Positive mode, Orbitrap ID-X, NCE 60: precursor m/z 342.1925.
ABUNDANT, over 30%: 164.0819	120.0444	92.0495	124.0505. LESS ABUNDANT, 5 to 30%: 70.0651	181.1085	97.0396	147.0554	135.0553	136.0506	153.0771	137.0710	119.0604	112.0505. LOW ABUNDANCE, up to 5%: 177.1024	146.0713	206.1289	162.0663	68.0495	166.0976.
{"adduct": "[M+H]+", "formula": "C18H23N5O2", "smiles": "CCCOc1nccnc1N1CCC(NC(=O)Cc2cccnc2)C1", "name": "N-[1-(3-PROPOXYPYRAZIN-2-YL)PYRROLIDIN-3-YL]-2-(PYRIDIN-3-YL)ACETAMIDE"}
